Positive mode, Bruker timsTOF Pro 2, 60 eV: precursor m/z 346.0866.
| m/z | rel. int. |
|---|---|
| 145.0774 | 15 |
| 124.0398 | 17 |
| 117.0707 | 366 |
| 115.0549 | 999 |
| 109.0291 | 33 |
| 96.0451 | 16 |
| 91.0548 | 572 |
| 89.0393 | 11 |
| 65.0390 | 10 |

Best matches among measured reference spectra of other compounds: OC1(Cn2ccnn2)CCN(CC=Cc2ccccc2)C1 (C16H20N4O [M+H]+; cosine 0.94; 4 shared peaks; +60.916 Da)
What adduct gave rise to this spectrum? [M+H]+
Possible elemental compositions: C9H12F5N7S (-0.5 ppm), C16H15N3O4S (+2.9 ppm), C9H9F6N7O (+5.9 ppm), C18H16ClNO4 (+7.4 ppm), C13H11N7O5 (-8.2 ppm); 94 CHNOPSFCl formulas within 10 ppm
Formula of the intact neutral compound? C16H15N3O4S
Annotate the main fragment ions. 117.0707 C9H9+; 115.0549 C9H7+; 91.0548 C7H7+
Which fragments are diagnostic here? 91.0548 = benzyl/tropylium
What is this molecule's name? N-[5-(2-methylfuran-3-yl)-1,3,4-oxadiazol-2-yl]-2,3-dihydro-1H-indene-5-sulfonamide
Structure, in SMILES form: Cc1occc1-c1nnc(NS(=O)(=O)c2ccc3c(c2)CCC3)o1
